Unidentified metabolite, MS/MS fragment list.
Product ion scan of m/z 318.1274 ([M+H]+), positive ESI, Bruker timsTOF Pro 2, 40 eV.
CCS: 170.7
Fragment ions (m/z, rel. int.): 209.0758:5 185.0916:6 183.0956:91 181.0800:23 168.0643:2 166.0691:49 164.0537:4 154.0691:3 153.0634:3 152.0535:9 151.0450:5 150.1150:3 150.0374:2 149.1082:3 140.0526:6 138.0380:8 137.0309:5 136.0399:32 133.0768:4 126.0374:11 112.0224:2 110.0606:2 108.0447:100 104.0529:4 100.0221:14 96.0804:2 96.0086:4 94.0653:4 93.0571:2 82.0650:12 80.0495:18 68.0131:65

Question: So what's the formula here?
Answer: C16H19N3O2S
Question: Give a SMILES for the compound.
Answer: Cc1csc(C2CCN(C(=O)c3conc3C3CC3)CC2)n1
